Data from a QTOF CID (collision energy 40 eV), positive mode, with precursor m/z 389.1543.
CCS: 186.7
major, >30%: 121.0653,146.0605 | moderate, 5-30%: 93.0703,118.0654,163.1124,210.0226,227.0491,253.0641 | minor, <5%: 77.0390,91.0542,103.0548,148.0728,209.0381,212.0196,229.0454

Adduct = [M+H]+
Formula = C20H24N2O4S
Smiles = CC(C)Oc1ccc(C(C)NS(=O)(=O)c2ccc3c(c2)C(=O)NCC3)cc1
Name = 1-oxo-N-{1-[4-(propan-2-yloxy)phenyl]ethyl}-1,2,3,4-tetrahydroisoquinoline-7-sulfonamide
